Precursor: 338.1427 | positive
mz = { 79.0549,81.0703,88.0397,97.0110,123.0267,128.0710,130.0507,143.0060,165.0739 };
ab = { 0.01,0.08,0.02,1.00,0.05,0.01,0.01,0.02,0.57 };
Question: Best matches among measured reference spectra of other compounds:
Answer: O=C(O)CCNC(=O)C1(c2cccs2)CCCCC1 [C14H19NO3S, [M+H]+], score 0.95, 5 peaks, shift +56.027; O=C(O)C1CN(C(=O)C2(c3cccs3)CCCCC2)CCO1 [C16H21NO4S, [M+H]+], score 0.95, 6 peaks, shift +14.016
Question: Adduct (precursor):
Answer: [M+H]+
Question: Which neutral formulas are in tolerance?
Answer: C15H17F2N5O2 (+1.2 ppm), C14H24FNO5S (-1.5 ppm), C17H23NO4S (+1.9 ppm), C21H15N5 (+7.9 ppm), C13H16F5N5 (+8.4 ppm); 51 CHNOPSFCl formulas within 10 ppm
Question: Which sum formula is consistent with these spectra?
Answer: C17H23NO4S
Question: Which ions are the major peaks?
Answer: 165.0739 C10H13S+; 123.0267 C7H7S+; 97.0110 C5H5S+; 81.0703 C6H9+
Question: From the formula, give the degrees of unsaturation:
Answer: 7
Question: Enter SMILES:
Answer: c1ccsc1C1(C(=O)N2CCOC(CC(=O)O)C2)CCCCC1
Question: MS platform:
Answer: Bruker timsTOF Pro 2
Question: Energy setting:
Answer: 40 eV
Question: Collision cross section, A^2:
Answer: 170.8
